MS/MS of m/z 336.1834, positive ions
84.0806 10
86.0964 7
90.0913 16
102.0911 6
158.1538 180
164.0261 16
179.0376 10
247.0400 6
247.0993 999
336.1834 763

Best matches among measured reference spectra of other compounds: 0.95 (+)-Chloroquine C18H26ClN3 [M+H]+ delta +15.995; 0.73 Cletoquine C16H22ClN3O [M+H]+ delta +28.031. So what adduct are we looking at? [M+H]+. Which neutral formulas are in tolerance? C18H26ClN3O (-0.9 ppm), C13H23F2N5O3 (-2.3 ppm), C15H27ClFN3O2 (-4.4 ppm); 14 CHNOPSFCl formulas within 5 ppm. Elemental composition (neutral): C18H26ClN3O. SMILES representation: CCN(CCO)CCCC(C)Nc1ccnc2cc(Cl)ccc12. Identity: Hydroxychloroquine. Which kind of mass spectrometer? Orbitrap ID-X. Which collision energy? NCE 20%.
